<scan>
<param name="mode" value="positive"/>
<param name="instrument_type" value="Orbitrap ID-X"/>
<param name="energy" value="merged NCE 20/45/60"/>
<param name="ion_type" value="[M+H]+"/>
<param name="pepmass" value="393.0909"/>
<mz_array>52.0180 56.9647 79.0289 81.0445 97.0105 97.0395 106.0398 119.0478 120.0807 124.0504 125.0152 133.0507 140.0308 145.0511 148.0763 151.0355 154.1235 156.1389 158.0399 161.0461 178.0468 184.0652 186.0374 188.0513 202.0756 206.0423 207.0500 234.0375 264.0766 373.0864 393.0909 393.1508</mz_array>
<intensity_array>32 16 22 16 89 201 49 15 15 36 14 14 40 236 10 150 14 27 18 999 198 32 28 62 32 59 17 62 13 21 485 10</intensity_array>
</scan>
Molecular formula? C19H10F2N6O2
Interpreted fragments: 206.0423 C11H6F2NO+; 178.0468 C10H6F2N+
Mass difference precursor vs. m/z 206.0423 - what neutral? C8H5N5O
2D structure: Fc1ccc(Oc2cc(-c3nc(-c4cnc5cnccn45)no3)ccn2)c(F)c1
